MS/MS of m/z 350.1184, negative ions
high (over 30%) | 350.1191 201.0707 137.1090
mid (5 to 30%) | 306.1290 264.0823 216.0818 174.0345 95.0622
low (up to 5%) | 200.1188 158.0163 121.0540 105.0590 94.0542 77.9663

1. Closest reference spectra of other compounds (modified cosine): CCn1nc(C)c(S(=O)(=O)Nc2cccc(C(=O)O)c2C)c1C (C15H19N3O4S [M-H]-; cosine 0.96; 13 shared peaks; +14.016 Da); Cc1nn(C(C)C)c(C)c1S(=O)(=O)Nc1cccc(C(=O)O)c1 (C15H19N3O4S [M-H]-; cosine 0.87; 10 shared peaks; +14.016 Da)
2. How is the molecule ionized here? [M-H]-
3. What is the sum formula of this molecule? C16H21N3O4S
4. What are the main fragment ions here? 306.1290 C15H20N3O2S-, 264.0823 C12H14N3O2S-, 174.0345 C5H8N3O2S-, 137.1090 C8H13N2-, 95.0622 C5H7N2-
5. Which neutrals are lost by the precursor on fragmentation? CO2 (carbon dioxide) to 306.1290
6. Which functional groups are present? carboxylic acid; aniline nitrogen; sulfonamide; benzene ring; pyrazole
7. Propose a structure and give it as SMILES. Cc1nn(C(C)C)c(C)c1S(=O)(=O)Nc1cccc(C(=O)O)c1C
8. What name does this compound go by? 3-[3,5-dimethyl-1-(propan-2-yl)-1H-pyrazole-4-sulfonamido]-2-methylbenzoic acid
9. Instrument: Bruker timsTOF Pro 2
10. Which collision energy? 20/40/60 eV combined
11. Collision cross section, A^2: 176.8
